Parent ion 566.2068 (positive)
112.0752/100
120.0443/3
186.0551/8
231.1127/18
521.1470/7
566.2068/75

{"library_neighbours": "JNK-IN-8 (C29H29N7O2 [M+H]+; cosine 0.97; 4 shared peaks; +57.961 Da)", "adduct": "[M+H]+", "neutral_mass": "565.1993", "candidate_formulas": "C24H36FNO11S (+0.4 ppm), C31H28ClN7O2 (+0.4 ppm), C24H31N5O11 (-4.4 ppm), C20H42Cl2N5O5PS (-4.6 ppm); 262 CHNOPSFCl formulas within 5 ppm", "formula": "C31H28ClN7O2", "precursor_ion": "C31H29ClN7O2+", "fragments": "231.1127 C13H15N2O2+, 186.0551 C11H8NO2+, 112.0752 C6H10NO+", "smiles": "CN(C)CC=CC(=O)Nc1ccc(C(=O)Nc2cccc(Nc3ncc(Cl)c(-c4c[nH]c5ccccc45)n3)c2)cc1", "name": "THZ1", "instrument": "Orbitrap ID-X", "collision_energy": "NCE 20"}
